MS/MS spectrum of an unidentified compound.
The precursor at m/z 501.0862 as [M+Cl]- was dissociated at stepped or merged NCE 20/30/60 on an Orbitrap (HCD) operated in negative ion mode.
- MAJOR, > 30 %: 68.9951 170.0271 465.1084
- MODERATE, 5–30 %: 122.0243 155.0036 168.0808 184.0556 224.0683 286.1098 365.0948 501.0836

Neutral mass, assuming [M+Cl]-: 501.0862 - 34.9694 = 466.1168 Da.
Got 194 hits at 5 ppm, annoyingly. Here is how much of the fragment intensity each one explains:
C12H19F5N8O4S -0.5 ppm, 100%
C14H17F3N8O7 -0.9 ppm, 100%
C22H21F3N2O4S -1.3 ppm, 100%
Coverage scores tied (C22H21F3N2O4S, C14H17F3N8O7); formula set to C22H21F3N2O4S (-1.3 ppm, RDBE 12).
MS2 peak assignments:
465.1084 C22H20F3N2O4S-, loss of hydrogen chloride (ClH)
68.9951 CF3-, loss of C21H21ClN2O4S
Fragments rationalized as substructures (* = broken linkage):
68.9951 *C(F)(F)F
The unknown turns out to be Esaxerenone; its formula is C22H21F3N2O4S and its SMILES is Cc1c(C(=O)Nc2ccc(S(C)(=O)=O)cc2)cn(CCO)c1-c1ccccc1C(F)(F)F.
Identify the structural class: Benzene and substituted derivatives / Anilides
